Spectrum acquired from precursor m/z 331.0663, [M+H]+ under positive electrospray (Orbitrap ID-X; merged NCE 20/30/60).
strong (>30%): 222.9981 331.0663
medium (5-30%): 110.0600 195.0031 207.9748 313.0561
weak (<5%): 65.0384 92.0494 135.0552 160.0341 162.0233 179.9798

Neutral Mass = 330.0594
Precursor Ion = C17H16ClN2OS+
Neutral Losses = H2O (water) to 313.0561
Formula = C17H15ClN2OS
Smiles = CCc1ccc2c(Cl)c(C(=O)NCc3ccccn3)sc2c1
Name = 3-chloro-6-ethyl-N-(pyridin-2-ylmethyl)-1-benzothiophene-2-carboxamide
